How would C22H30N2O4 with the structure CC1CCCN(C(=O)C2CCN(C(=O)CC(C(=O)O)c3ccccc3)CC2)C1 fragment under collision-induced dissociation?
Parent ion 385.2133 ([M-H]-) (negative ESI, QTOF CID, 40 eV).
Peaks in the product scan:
103.056 100 C8H7-
110.062 97 C6H8NO-
175.040 73 C10H7O3-
174.093 68 C11H12NO-
131.051 41 C9H7O-
167.119 24 C9H15N2O-
242.118 22 C15H16NO2-
92.051 8 C6H6N-
148.076 7 C9H10NO-
209.168 4 C12H21N2O-
341.224 4 C21H29N2O2-
147.082 2 C10H11O-
CCS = 196.7
